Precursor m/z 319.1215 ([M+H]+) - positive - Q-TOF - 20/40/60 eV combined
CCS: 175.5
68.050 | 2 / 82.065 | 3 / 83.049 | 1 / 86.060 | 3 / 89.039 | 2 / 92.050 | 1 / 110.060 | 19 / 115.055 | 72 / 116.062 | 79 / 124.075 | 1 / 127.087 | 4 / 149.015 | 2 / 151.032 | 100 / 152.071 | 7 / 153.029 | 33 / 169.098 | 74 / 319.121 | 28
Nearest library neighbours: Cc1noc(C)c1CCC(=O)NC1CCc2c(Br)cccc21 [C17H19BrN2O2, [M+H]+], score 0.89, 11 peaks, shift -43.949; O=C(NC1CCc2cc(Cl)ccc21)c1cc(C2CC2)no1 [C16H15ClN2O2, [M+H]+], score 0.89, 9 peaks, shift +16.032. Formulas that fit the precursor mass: C17H19ClN2O2 (+2.3 ppm), C15H15F5N2 (-4.1 ppm), C14H23Cl2F3 (+4.2 ppm), C11H19F4N2O2P (+6.9 ppm); 60 CHNOPSFCl formulas within 10 ppm. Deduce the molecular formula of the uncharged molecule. C17H19ClN2O2. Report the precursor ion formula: C17H20ClN2O2+. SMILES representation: Cc1noc(C)c1CCC(=O)NC1CCc2c(Cl)cccc21.
